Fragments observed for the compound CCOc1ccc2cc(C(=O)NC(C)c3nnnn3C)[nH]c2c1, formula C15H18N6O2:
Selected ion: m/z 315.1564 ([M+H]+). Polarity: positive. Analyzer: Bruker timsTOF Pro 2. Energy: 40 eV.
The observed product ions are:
{105.0346 | 26; 132.0454 | 45; 160.0406 | 80; 160.0770 | 27; 161.0361 | 2; 188.0719 | 100}
CCS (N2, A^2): 182.0
